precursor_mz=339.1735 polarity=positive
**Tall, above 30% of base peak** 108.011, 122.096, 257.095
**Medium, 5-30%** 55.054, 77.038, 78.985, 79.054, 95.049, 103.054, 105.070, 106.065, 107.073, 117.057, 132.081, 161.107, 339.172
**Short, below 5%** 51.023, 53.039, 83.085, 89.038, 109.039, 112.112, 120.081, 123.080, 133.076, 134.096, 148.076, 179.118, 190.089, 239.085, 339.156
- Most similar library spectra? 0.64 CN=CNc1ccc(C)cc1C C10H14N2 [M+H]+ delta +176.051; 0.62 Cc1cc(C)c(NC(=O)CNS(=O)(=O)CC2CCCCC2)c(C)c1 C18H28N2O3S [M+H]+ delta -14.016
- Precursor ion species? [M+H]+
- Elemental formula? C17H26N2O3S
- Canonical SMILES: Cc1ccc(C)c(NC(=O)CN(C2CCCCC2)S(C)(=O)=O)c1
- Which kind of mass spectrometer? Orbitrap ID-X, MSn scans merged into one pseudo-MS2
- CE: stepped or merged NCE 15/20/30/40/60
